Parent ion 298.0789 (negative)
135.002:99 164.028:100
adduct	[M+Cl]-
candidate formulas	C13H17N3OS (+1.0 ppm), C12H19ClFNO2 (+2.5 ppm), C8H12F3N7 (-4.3 ppm); 6 CHNOPSFCl formulas within 5 ppm
formula	C13H17N3OS
fragments	164.028 C7H6N3S-, 135.002 C6H3N2S-
groups	alcohol, thiophene, pyrimidine
smiles	OC1(CNc2ncnc3sccc23)CCCCC1
instrument	Orbitrap ID-X
collision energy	NCE 60%
